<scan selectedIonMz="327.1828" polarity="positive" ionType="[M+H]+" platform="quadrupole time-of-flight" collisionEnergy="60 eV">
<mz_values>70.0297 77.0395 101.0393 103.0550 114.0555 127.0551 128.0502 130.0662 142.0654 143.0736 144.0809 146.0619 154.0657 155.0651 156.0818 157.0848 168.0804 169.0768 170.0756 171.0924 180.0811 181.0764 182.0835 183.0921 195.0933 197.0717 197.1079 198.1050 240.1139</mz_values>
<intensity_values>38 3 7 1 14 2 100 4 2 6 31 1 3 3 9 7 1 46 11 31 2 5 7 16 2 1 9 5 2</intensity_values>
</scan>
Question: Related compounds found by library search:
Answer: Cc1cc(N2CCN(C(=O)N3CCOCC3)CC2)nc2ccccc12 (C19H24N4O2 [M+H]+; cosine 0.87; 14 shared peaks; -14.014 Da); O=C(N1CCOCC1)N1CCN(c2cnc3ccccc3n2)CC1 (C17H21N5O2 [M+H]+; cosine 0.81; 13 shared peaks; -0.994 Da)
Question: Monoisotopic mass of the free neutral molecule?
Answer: 326.1743
Question: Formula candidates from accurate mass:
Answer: C15H23FN4O3 (+0.3 ppm), C13H25F3N4S (+1.0 ppm), C11H22N10S (+1.7 ppm), C18H22N4O2 (+3.8 ppm), C13H22F4N4O (+7.8 ppm); 31 CHNOPSFCl formulas within 10 ppm
Question: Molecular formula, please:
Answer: C18H22N4O2
Question: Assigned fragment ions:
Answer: 169.0768 C11H9N2+; 128.0502 C9H6N+; 70.0297 C3H4NO+
Question: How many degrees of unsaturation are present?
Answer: 10
Question: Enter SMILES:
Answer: O=C(N1CCOCC1)N1CCN(c2ccc3ccccc3n2)CC1
